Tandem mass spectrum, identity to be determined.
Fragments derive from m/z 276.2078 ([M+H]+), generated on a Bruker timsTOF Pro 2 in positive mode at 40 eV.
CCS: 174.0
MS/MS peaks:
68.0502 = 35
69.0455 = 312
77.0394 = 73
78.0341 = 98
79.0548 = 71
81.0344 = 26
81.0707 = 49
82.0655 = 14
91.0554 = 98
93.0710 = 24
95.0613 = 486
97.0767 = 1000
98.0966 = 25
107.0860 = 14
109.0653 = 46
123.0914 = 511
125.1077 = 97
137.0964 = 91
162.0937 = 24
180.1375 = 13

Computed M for [M+H]+: 276.2078 - 1.0073 = 275.2005
The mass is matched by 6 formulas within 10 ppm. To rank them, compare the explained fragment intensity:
C16H25N3O +2.8 ppm, 100%
C9H22FN9 +8.4 ppm, 90%
C13H26FN3O2 -1.4 ppm, 73%
C16H25N3O accounts for m/z 81.0344 as C5H5O+, something the runner-up C9H22FN9 cannot do.
Fragment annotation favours C16H25N3O, with a +2.8 ppm error and RDBE of 6.
Assigned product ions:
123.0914 C7H11N2+, loss of C9H15NO
97.0767 C5H9N2+, loss of C11H17NO
95.0613 C5H7N2+, loss of C11H19NO
91.0554 C7H7+, loss of C9H19N3O
69.0455 C3H5N2+, loss of C13H21NO
These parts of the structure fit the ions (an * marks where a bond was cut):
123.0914 *C(C)c1cnn(CC)c1
97.0767 *c1cnn(CC)c1
95.0613 *c1cnn(CC)c1
69.0455 *c1cnn(*)c1
Best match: c1(C(C)NC2C3CCOC3C23CCC3)cnn(CC)c1 [C16H25N3O]
